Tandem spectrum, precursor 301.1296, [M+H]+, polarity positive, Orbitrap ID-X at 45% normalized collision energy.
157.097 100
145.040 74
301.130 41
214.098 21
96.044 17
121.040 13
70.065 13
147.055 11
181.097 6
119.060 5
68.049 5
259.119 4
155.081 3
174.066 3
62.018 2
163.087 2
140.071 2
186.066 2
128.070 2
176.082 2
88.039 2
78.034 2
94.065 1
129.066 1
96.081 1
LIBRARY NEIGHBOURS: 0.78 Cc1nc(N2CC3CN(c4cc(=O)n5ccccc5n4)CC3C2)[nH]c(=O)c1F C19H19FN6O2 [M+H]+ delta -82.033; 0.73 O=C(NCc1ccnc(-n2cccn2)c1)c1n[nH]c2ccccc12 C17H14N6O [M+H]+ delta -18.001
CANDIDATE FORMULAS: C14H24Cl2F2 (0.0 ppm), C15H16N4O3 (+0.3 ppm), C7H18ClFN8O2 (-0.7 ppm), C9H17N8O2P (+3.7 ppm); 18 CHNOPSFCl formulas within 5 ppm
FORMULA: C15H16N4O3
PRECURSOR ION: C15H17N4O3+
FRAGMENTS: 214.098 C12H12N3O+, 157.097 C7H13N2O2+, 147.055 C8H7N2O+, 145.040 C8H5N2O+, 121.040 C6H5N2O+, 119.060 C7H7N2+, 96.044 C5H6NO+, 70.065 C4H8N+
SMILES: O=C1OCCN1C1CCN(c2cc(=O)n3ccccc3n2)C1
